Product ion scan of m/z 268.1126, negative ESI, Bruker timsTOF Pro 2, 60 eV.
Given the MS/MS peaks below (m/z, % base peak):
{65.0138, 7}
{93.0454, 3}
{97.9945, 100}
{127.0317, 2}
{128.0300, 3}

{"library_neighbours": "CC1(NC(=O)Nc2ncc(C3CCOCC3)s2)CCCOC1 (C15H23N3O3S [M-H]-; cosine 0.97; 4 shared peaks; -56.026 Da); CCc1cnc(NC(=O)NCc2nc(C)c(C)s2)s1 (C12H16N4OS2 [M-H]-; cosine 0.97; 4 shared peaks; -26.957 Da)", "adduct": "[M-H]-", "formula": "C12H19N3O2S", "precursor_ion": "C12H18N3O2S-", "smiles": "CCc1csc(NC(=O)NC(C)C2CCCO2)n1", "name": "3-(4-ethyl-1,3-thiazol-2-yl)-1-[1-(oxolan-2-yl)ethyl]urea"}
